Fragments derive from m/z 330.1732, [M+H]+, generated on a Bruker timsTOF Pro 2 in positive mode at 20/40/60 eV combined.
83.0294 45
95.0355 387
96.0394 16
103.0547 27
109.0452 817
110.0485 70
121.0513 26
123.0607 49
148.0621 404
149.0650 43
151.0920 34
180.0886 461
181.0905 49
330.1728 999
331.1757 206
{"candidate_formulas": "C17H20FN5O (+2.2 ppm), C13H29Cl2N3O2 (+6.8 ppm), C14H24FN5OS (-8.0 ppm), C12H27NO9 (-8.1 ppm), C19H23NO4 (+9.8 ppm); 34 CHNOPSFCl formulas within 10 ppm", "formula": "C17H20FN5O", "diagnostic_ions": "109.0452 = fluorobenzyl", "smiles": "COCc1cc(NCC(C)(C)c2ccc(F)cc2)n2ncnc2n1"}
